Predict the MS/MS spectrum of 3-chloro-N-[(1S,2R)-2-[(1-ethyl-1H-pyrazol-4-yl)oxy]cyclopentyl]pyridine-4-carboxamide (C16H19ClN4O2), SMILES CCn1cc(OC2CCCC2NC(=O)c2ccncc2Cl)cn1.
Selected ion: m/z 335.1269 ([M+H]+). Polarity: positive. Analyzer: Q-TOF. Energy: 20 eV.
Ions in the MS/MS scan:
335.1278 / 1.00
223.0639 / 0.56
179.1189 / 0.02
157.0174 / 0.15
139.9906 / 0.36
113.0717 / 0.25
